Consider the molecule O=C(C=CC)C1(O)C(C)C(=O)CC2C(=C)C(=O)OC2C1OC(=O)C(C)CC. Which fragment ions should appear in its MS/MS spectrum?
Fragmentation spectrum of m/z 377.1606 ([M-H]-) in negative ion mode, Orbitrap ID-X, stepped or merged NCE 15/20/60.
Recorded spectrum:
strong (>30%): 101.0606 [C5H9O2-] 163.0763 [C10H11O2-] 187.1124 [C13H15O-] 231.1016 [C14H15O3-] 275.0911 [C15H15O5-]
medium (5-30%): 107.0500 [C7H7O-] 139.0399 [C7H7O3-] 149.0606 [C9H9O2-] 175.0760 [C11H11O2-] 193.0501 [C10H9O4-] 213.0914 [C14H13O2-] 257.0806 [C15H13O4-]
